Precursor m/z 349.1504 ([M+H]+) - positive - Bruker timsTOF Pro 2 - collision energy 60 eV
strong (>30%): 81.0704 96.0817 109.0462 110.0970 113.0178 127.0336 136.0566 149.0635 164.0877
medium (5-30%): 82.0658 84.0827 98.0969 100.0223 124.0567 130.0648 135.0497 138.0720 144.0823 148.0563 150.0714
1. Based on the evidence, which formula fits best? C17H21FN4OS
2. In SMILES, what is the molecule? CC(C(=O)Nc1nccs1)N1CCC(Nc2ccc(F)cc2)CC1
